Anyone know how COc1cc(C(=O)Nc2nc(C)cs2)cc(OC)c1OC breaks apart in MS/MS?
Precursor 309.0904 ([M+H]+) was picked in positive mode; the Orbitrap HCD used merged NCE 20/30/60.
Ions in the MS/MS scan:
m/z	Relative	annotation
309.0900	122	C14H17N2O4S+
195.0650	999	C10H11O4+
185.0807	21
167.0702	26	C9H11O3+
152.0466	138	C8H8O3+
139.0751	80	C8H11O2+
137.0232	21
124.0517	66	C7H8O2+
122.0361	41	C7H6O2+
109.0646	39	C7H9O+
96.0568	36
95.0490	43
81.0697	29
81.0333	54
79.0541	64
